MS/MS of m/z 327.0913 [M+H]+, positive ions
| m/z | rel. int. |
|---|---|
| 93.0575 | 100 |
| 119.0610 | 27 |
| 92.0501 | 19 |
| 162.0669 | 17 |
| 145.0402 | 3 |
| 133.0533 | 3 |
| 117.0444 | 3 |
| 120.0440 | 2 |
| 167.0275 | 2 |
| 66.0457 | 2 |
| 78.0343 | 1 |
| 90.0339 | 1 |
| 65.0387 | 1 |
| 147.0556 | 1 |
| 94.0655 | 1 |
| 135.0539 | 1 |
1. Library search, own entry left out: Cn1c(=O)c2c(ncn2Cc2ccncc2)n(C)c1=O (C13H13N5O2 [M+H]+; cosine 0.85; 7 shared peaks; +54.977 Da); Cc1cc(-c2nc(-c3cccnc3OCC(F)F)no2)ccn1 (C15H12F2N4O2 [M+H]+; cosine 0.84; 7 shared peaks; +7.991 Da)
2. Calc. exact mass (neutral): 326.0837
3. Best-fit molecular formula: C16H14N4O2S
4. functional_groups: amide, methoxy, benzene ring, pyridine
5. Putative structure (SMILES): COc1ccc(-c2nsc(NC(=O)c3ccc(C)nc3)n2)cc1
6. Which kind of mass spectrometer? Bruker timsTOF Pro 2
7. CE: 60 eV
8. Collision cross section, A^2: 181.4
